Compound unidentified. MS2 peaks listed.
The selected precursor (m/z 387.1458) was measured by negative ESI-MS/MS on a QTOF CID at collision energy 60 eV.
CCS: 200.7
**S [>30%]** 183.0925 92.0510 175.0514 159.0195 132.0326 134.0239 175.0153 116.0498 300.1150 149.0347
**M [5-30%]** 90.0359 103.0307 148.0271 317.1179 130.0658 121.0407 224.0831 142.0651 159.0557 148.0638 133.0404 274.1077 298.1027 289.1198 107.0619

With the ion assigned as [M-H]-, the free molecule has mass 387.1458 + 1.0073 = 388.1531.
Entry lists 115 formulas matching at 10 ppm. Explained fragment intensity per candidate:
C12H18F2N10O3 -0.2 ppm, 99%
C22H20N4O3 -1.2 ppm, 100%
C16H21N8O2P +1.5 ppm, 100%
C15H26ClN6O2P -3.3 ppm, 100%
Coverage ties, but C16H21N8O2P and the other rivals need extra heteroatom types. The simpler C22H20N4O3 is right (-1.2 ppm; RDBE 15).
With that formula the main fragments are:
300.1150 C19H14N3O-, loss of C3H5NO2
183.0925 C12H11N2-, loss of C10H8N2O3
175.0514 C9H7N2O2-, loss of C13H12N2O
175.0153 C8H3N2O3-, loss of C14H16N2
159.0195 C8H3N2O2-, loss of C14H16N2O
134.0239 C7H4NO2-, loss of C15H15N3O
132.0326 C7H4N2O-, loss of C15H15N2O2
116.0498 C8H6N-, loss of C14H13N3O3
92.0510 C6H6N-, loss of C16H13N3O3
Structural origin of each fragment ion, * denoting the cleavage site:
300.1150 *c1ccc(NC(=O)c2cc(C3CC3)nn2-c2ccccc2)cc1*
183.0925 *c1cc(C2CC2)nn1-c1ccccc1
175.0514 *Nc1ccc2c(c1)NC(=O)C(C)O2
159.0195 *Nc1ccc2c(c1)NC(=O)C(*)O2
It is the C22H20N4O3 compound drawn as CC1Oc2ccc(NC(=O)c3cc(C4CC4)nn3-c3ccccc3)cc2NC1=O.
